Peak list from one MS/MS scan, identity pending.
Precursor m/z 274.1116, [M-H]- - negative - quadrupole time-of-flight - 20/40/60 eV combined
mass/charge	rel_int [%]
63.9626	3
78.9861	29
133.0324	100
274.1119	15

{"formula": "C12H21NO4S", "smiles": "COC1CCCC1NC(=O)C1(S(C)(=O)=O)CCC1"}
